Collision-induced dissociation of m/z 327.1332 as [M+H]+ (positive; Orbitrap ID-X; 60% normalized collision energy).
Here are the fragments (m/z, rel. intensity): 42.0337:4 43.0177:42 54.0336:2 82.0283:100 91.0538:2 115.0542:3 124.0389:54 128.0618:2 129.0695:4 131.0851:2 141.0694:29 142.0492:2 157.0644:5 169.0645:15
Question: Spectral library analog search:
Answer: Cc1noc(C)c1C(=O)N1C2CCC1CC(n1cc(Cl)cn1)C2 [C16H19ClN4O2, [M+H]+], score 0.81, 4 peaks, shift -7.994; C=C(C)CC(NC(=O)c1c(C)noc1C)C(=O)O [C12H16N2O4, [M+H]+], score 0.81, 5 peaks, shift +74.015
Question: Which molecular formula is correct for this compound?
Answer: C18H18N2O4
Question: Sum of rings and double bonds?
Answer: 11
Question: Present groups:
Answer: lactone, amide, benzene ring, piperidine
Question: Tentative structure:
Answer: c1cccc2c1C1(CCN(C(=O)c3c(C)noc3C)CC1)OC2=O
